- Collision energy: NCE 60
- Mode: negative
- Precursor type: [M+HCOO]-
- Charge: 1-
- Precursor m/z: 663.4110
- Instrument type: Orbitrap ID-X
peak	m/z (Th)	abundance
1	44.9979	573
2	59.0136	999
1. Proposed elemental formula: C36H58O8
2. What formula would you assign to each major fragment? 59.0136 C2H3O2-, 44.9979 CHO2-
3. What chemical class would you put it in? Prenol lipids
4. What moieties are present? alcohol, glycoside
5. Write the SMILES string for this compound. CC1OC(OC2CCC3(C)C(CCC4(C)C3C=CC35OCC6(CCC(C)(C)CC63)C(O)CC45C)C2(C)CO)C(O)C(O)C1O
6. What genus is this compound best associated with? Bupleurum
